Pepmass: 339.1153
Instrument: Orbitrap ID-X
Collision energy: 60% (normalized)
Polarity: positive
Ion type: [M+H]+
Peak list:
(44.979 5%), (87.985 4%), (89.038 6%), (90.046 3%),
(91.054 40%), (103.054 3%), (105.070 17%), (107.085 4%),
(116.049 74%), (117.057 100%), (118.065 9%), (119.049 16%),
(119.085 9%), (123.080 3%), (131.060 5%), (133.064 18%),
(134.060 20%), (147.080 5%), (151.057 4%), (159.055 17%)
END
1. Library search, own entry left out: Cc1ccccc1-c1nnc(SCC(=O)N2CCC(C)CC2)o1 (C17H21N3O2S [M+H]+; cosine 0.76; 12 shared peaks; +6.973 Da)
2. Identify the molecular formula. C19H18N2O2S
3. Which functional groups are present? ketone, thioether, benzene ring
4. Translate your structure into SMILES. Cc1ccc(C)c(C(=O)CSc2nnc(-c3ccccc3C)o2)c1
